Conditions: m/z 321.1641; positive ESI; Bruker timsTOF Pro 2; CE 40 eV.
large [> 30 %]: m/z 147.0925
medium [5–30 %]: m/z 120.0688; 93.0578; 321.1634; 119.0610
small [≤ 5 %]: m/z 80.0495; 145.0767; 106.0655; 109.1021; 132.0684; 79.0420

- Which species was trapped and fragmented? [M+H]+
- Empirical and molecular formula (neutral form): C17H24N2O2S
- Structure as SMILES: O=S(=O)(CC12CCC(CC1)C2)N1CCCC1c1ccncc1
